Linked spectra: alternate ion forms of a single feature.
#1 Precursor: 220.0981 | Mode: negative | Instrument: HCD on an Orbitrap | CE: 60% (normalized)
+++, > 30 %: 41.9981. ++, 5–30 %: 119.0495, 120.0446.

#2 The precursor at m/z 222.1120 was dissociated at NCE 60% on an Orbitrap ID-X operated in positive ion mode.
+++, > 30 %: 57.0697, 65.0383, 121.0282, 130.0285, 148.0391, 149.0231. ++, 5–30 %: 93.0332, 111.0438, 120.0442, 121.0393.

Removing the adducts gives 221.1054 from 220.0981 as [M-H]-; 221.1047 from 222.1120 as [M+H]+.
Elemental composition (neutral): C12H15NO3
Note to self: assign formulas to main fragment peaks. from the [M+H]+ precursor, 149.0231 C8H5O3+, 148.0391 C8H6NO2+, 130.0285 C8H4NO+, 121.0282 C7H5O2+, 57.0697 C4H9+
Proposed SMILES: CC(C)(C)NC(=O)c1ccccc1C(=O)O
